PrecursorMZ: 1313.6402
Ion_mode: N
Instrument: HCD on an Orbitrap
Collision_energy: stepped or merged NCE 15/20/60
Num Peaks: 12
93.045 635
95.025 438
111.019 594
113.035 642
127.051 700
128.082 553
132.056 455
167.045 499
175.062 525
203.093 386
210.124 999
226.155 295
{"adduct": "[M+HCOO]-", "formula": "C59H84N18O14", "class": "Organic acids and derivatives > Carboxylic acids and derivatives > Amino acids, peptides, and analogues", "smiles": "CC(C)CC(NC(=O)C(COC(C)(C)C)NC(=O)C(Cc1ccc(O)cc1)NC(=O)C(CO)NC(=O)C(Cc1c[nH]c2ccccc12)NC(=O)C(Cc1cnc[nH]1)NC(=O)C1CCC(=O)N1)C(=O)NC(CCCN=C(N)N)C(=O)N1CCCC1C(=O)NNC(N)=O", "name": "goserelin"}
